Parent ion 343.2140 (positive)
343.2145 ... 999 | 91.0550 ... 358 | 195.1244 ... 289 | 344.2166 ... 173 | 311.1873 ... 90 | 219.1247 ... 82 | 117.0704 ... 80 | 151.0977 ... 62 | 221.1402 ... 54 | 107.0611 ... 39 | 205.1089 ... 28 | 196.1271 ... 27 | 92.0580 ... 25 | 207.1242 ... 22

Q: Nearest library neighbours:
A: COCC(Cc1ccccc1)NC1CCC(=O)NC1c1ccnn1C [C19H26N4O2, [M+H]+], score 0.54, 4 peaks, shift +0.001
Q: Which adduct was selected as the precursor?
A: [M+H]+
Q: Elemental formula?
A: C19H26N4O2
Q: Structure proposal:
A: C1CN(c2cc(N(C)C(COC)Cc3ccccc3)ncn2)CCO1
Q: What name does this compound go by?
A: N-(1-methoxy-3-phenylpropan-2-yl)-N-methyl-6-(morpholin-4-yl)pyrimidin-4-amine
Q: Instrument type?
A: Bruker timsTOF Pro 2
Q: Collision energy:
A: stepped 20/40/60 eV
Q: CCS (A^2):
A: 182.9
